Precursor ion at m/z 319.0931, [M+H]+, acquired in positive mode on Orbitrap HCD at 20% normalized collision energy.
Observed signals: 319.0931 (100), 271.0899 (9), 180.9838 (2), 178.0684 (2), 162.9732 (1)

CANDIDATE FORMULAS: C16H18N2OS2 (-0.7 ppm), C18H19ClOS (+4.1 ppm), C16H12F6 (+4.7 ppm); 35 CHNOPSFCl formulas within 5 ppm
FORMULA: C16H18N2OS2
FRAGMENTS: 271.0899 C15H15N2OS+
GROUPS: thioether; benzene ring; pyrimidine
SMILES: CSc1nc2c(c(=O)n1-c1cc(C)cc(C)c1)SC(C)C2
